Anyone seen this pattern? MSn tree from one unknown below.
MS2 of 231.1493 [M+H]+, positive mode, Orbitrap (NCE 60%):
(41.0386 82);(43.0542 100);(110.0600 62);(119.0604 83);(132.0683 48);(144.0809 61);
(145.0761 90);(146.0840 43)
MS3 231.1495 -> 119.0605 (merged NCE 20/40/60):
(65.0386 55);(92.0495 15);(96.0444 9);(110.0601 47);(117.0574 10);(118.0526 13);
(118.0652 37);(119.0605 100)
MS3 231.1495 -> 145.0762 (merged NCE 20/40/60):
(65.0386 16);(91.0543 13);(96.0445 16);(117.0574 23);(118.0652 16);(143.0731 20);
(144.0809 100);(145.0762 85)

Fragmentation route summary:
C14H19N2O+ -(C7H12O)-> C7H7N2+
C14H19N2O+ -(C5H10O)-> C9H9N2+
1. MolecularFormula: C14H18N2O
2. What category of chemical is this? Organoheterocyclic compounds / Pyrazolopyridines
3. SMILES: c1(C(=O)C(C)C)c(C(C)C)nn2ccccc12
4. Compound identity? ibudilast
